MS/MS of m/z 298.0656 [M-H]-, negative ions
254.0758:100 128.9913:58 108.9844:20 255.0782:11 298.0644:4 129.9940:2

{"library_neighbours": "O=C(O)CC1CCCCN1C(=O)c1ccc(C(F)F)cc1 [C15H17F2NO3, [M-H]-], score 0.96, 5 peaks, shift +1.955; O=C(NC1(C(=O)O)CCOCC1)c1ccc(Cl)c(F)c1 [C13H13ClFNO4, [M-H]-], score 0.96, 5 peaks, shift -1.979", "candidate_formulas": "C7H15ClFN7OS (-0.9 ppm), C14H15ClFNO3 (+1.4 ppm), C9H18ClN3O4S (+7.4 ppm); 48 CHNOPSFCl formulas within 10 ppm", "formula": "C14H15ClFNO3", "precursor_ion": "C14H14ClFNO3-", "fragments": "254.0758 C13H14ClFNO-; 128.9913 C6H3ClF-; 108.9844 C6H2Cl-", "rdbe": "7", "groups": "carboxylic acid, amide, benzene ring, pyrrolidine, aryl fluoride, aryl chloride", "smiles": "CC(C(=O)O)C1CCCN1C(=O)c1ccc(Cl)c(F)c1", "instrument": "Bruker timsTOF Pro 2", "collision_energy": "20/40/60 eV combined", "ccs": "187.1"}
